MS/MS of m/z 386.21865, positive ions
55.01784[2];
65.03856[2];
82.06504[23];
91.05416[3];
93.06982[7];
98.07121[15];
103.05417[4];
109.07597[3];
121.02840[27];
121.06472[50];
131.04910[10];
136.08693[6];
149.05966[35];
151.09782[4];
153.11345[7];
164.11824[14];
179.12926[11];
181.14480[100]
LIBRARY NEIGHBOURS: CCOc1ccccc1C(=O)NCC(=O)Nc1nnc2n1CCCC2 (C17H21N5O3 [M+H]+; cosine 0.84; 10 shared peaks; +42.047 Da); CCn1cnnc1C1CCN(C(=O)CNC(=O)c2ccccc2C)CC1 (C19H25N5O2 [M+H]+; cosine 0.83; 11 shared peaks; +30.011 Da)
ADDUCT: [M+H]+
FORMULA: C20H27N5O3
FRAGMENTS: 181.14480 C9H17N4+, 179.12926 C9H15N4+, 164.11824 C9H14N3+, 149.05966 C9H9O2+, 121.06472 C8H9O+, 121.02840 C7H5O2+, 98.07121 C4H8N3+, 82.06504 C5H8N+
SMILES: CCOc1ccccc1C(=O)NCC(=O)N1CCC(c2nncn2CC)CC1
INSTRUMENT: Orbitrap ID-X
COLLISION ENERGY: 60% (normalized)
